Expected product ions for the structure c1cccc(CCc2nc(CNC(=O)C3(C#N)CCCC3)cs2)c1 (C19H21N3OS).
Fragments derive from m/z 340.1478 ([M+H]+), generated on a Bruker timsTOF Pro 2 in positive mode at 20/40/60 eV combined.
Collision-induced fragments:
strong (>30%): 202.0690 [C12H12NS+] 340.1482 [C19H22N3OS+]
medium (5-30%): 70.9954 91.0546 [C7H7+] 128.0623 132.0813 161.0424 168.0812 169.0881 204.0661
weak (<5%): 105.0702 [C8H9+] 187.0451 [C11H9NS+]
